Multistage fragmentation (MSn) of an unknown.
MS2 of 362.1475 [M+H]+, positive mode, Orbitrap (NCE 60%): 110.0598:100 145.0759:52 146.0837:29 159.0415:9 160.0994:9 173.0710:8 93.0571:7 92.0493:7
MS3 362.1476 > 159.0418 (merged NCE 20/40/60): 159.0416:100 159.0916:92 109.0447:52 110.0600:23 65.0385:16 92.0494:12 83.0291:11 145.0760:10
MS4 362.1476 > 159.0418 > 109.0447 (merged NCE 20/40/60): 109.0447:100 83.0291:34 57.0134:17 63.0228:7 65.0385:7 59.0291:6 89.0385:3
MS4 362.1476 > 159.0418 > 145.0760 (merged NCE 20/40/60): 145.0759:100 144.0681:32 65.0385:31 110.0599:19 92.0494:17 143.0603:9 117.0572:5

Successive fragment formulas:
C19H19F3N3O+ -(C11H13N3O)-> C8H6F3+ -(CF2)-> C7H6F+
What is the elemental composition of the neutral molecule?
C19H18F3N3O
2D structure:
Cc1ccn2c(C(=O)N(C)Cc3cccc(C(F)(F)F)c3)c(C)nc2c1
Name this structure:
N,2,7-trimethyl-N-[3-(trifluoromethyl)benzyl]imidazo[1,2-a]pyridine-3-carboxamide
